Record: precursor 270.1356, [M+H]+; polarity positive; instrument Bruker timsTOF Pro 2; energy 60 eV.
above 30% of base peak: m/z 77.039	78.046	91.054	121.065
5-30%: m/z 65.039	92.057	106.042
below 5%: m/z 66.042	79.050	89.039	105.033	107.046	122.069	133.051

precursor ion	C14H16N5O+
fragments	121.065 C8H9O+; 91.054 C7H7+; 78.046 C6H6+; 77.039 C6H5+; 65.039 C5H5+
formula	C14H15N5O
smiles	COc1cccc(CNc2ncnc3c2cnn3C)c1
